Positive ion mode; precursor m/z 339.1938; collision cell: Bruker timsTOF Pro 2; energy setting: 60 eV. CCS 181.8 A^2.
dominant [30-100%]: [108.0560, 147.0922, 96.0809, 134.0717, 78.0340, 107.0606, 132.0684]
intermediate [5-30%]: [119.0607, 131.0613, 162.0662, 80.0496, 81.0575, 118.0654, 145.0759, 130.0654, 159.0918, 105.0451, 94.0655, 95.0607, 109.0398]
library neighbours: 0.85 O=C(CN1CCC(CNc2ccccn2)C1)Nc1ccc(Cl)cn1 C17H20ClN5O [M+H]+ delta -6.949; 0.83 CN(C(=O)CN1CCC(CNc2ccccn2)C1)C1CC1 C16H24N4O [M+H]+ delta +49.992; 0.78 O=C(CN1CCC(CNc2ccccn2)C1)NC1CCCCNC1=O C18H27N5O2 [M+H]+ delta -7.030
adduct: [M+H]+
formula: C18H22N6O
fragments: 147.0922 C9H11N2+; 134.0717 C7H8N3+; 132.0684 C8H8N2+; 119.0607 C7H7N2+; 108.0560 C5H6N3+; 107.0606 C6H7N2+; 96.0809 C6H10N+; 78.0340 C5H4N+
smiles: c1(-c2cc(CN3CCC(CNc4ccccn4)C3)on2)cnn(C)c1
name: N-[(1-{[3-(1-methyl-1H-pyrazol-4-yl)-1,2-oxazol-5-yl]methyl}pyrrolidin-3-yl)methyl]pyridin-2-amine
